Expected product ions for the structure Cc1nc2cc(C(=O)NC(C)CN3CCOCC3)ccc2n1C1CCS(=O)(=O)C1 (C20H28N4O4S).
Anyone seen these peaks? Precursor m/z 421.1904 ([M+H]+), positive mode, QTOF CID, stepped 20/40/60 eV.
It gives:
334.1220 100.0 = C16H20N3O3S+
421.1913 87.9 = C20H29N4O4S+
277.0643 69.7 = C13H13N2O3S+
185.0718 39.6 = C11H9N2O+
242.1294 31.4 = C14H16N3O+
128.1078 8.5 = C7H14NO+
336.1204 8.4
159.0562 7.9 = C9H7N2O+
Collision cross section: 211.2
